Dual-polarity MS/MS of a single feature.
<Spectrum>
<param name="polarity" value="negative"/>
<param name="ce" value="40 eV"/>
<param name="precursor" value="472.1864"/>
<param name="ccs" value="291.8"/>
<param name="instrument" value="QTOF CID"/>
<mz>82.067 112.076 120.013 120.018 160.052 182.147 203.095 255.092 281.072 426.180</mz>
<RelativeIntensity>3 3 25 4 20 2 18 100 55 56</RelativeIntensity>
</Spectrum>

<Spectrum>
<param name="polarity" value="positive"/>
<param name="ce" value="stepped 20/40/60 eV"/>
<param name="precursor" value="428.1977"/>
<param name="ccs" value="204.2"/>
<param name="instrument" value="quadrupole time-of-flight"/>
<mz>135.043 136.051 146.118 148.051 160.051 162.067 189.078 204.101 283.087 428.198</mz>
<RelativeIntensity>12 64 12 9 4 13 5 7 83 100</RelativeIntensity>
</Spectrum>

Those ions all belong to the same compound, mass 427.1882 from 472.1864 as [M+HCOO]-; 427.1904 from 428.1977 as [M+H]+.
1. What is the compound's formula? C18H29N5O5S
2. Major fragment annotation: from the [M+H]+ precursor, 283.087 C11H15N4O3S+; 162.067 C8H8N3O+; 148.051 C7H6N3O+; 146.118 C7H16NO2+; 136.051 C6H6N3O+
3. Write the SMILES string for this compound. COCCC1COCCN1C(=O)Nc1ccc(N2CCN(S(C)(=O)=O)CC2)nc1
